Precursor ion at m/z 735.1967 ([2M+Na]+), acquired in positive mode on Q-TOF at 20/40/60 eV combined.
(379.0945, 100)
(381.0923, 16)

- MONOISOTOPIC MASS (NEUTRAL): 356.1040
- Which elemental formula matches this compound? C18H17ClN4O2
